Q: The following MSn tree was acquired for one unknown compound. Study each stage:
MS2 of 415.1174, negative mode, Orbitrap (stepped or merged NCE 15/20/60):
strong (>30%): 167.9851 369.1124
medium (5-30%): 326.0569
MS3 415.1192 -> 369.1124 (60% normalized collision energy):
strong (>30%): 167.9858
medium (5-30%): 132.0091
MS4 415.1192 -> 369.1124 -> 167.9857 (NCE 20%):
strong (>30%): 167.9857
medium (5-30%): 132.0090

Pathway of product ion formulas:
C20H20ClN4O4- -(CH2O2)-> C19H18ClN4O2- -(C12H15N3)-> C7H3ClNO2-
{"adduct": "[M+HCOO]-", "formula": "C19H19ClN4O2", "smiles": "CCCOc1ccc(NC(=O)c2cncc(-c3cnn(C)c3)c2)cc1Cl"}
